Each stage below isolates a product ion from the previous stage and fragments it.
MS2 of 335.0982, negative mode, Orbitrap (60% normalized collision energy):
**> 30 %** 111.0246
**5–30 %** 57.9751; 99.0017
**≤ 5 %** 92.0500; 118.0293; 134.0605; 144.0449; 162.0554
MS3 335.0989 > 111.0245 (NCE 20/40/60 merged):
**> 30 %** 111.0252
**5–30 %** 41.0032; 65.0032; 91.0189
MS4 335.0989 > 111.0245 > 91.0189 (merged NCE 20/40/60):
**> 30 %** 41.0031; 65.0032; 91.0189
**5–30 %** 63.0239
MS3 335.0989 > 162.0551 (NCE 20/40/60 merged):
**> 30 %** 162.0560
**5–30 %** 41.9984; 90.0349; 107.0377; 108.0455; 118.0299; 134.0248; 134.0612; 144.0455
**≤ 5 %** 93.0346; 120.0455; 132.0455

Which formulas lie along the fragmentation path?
C15H16FN4O2S- -(C6H13FN4O2S)-> C9H3-
C15H16FN4O2S- -(C6H8FN3S)-> C9H8NO2-
Q: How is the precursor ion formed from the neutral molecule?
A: [M-H]-
Q: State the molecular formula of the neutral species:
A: C15H17FN4O2S
Q: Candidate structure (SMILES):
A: Cc1nnc(N2CC(NC(=O)C(C)Oc3ccccc3F)C2)s1
